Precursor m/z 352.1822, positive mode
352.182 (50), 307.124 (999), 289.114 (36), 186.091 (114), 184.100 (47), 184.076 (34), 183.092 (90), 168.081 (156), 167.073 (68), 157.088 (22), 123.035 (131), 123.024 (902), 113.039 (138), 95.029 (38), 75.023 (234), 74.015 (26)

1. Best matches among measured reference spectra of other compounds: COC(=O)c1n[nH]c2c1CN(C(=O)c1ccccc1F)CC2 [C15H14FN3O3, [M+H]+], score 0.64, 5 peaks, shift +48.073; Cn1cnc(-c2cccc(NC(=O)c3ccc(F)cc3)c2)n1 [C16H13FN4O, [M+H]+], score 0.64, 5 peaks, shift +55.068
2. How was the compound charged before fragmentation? [M+H]+
3. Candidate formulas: C21H22FN3O (+0.7 ppm), C15H27ClF5N (-0.8 ppm), C12H25N5O7 (-1.4 ppm); 21 CHNOPSFCl formulas within 5 ppm
4. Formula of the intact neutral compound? C21H22FN3O
5. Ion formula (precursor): C21H23FN3O+
6. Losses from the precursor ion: C2H7N (dimethylamine or ethylamine) to 307.124
7. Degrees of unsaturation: 12
8. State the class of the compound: Organoheterocyclic compounds > Indoles and derivatives > Carbazoles
9. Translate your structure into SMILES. CN(C)C1CCc2[nH]c3ccc(NC(=O)c4ccc(F)cc4)cc3c2C1
10. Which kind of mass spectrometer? Orbitrap ID-X, MSn scans merged into one pseudo-MS2
11. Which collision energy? NCE 20/30/40/60 merged
